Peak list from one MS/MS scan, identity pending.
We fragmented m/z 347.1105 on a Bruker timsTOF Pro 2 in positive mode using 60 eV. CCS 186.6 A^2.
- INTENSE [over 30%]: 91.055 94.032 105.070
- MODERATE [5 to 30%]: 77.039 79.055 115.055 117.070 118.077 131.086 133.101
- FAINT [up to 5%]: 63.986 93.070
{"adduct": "[M+H]+", "formula": "C14H22N2O4S2", "groups": "sulfonamide, benzene ring", "smiles": "CC(C)(C)c1ccc(S(=O)(=O)NCC(=O)N=S(C)(C)=O)cc1"}
